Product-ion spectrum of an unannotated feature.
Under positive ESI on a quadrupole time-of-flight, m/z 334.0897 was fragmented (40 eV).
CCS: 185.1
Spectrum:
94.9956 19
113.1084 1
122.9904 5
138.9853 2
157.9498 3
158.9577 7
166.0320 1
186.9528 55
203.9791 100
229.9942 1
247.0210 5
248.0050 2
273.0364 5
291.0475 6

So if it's [M+H]+, the molecule itself is 334.0897 - 1.0073 = 333.0824 Da.
75 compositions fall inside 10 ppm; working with C12H19N3O4S2 (+2.2 ppm; RDBE 5).
Assigned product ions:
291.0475 C10H15N2O4S2+, loss of C2H5N
273.0364 C10H13N2O3S2+, loss of C2H7NO
247.0210 C8H11N2O3S2+, loss of C4H9NO
203.9791 C6H6NO3S2+, loss of C6H14N2O
186.9528 C6H3O3S2+, loss of C6H17N3O
158.9577 C5H3O2S2+, loss of C7H17N3O2
94.9956 C5H3S+, loss of C7H17N3O4S
Substructures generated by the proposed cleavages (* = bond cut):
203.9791 *C(=O)c1cc(S(N)(=O)=O)c(C)s1
186.9528 *C(=O)c1cc(S(*)(=O)=O)c(C)s1
158.9577 *c1cc(S(*)(=O)=O)c(C)s1
94.9956 *c1cc(*)c(C)s1
These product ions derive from Cc1sc(C(=O)N2CCN(CCO)CC2)cc1S(N)(=O)=O, molecular formula C12H19N3O4S2.
